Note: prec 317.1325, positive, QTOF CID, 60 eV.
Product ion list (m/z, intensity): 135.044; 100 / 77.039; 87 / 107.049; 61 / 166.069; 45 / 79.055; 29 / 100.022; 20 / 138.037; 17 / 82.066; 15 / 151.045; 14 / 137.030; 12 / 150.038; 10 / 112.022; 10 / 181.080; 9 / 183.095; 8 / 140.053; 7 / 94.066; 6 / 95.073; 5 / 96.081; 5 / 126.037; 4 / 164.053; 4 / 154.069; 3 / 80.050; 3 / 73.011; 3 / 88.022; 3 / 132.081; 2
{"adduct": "[M+H]+", "formula": "C17H20N2O2S", "smiles": "Cc1ccc(C(=O)N2CCC(c3ncc(C)s3)CC2)c(O)c1"}
